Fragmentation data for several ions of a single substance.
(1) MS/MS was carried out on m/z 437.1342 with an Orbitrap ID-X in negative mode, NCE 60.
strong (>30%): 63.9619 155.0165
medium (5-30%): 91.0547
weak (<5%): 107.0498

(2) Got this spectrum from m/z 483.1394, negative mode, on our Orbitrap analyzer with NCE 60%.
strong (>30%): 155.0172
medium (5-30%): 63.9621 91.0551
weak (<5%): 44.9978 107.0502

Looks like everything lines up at 438.1415 from 437.1342 as [M-H]-, 438.1412 from 483.1394 as [M+HCOO]- neutral.
Formula	C24H23FN2O3S
Fragments	from the [M+HCOO]- precursor, 155.0172 C7H7O2S-; 91.0551 C7H7-; 63.9621 O2S-
Smiles	Cc1ccc(S(=O)(=O)N2CCCc3cc(NC(=O)Cc4ccc(F)cc4)ccc32)cc1
Name	2-(4-fluorophenyl)-N-[1-(4-methylbenzenesulfonyl)-1,2,3,4-tetrahydroquinolin-6-yl]acetamide
